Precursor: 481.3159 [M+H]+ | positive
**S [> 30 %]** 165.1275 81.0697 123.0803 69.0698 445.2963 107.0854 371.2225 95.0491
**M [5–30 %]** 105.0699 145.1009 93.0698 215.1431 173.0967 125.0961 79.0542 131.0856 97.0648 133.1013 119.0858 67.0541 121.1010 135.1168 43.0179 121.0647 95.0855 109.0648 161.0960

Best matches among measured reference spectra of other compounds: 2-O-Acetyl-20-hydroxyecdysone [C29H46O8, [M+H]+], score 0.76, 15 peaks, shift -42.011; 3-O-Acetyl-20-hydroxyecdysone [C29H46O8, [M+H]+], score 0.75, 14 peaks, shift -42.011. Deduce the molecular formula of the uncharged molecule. C27H44O7. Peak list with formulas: 165.1275 C11H17O+; 123.0803 C8H11O+; 81.0697 C6H9+. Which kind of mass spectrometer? Orbitrap ID-X, MSn scans merged into one pseudo-MS2. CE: stepped or merged NCE 15/20/40/60.
